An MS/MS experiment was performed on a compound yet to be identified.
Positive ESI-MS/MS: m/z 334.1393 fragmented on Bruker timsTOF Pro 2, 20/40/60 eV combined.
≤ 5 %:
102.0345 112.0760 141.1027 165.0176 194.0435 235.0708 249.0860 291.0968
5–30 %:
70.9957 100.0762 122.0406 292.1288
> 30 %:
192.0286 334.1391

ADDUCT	[M+H]+
FORMULA	C17H20FN3OS
GROUPS	amide; tertiary amine; benzene ring; thiazole; aryl fluoride
SMILES	N1(Cc2csc(-c3ccccc3F)n2)CCCN(C(C)=O)CC1
